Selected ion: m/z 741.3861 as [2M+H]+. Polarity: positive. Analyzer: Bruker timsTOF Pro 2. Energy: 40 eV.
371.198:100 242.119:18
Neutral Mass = 370.1893
Formula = C21H26N2O4
Fragments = 371.198 C21H27N2O4+, 242.119 C15H16NO2+
Smiles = O=C(CC1=CCCCC1)Nc1ccc(C(=O)N2CCC(C(=O)O)CC2)cc1
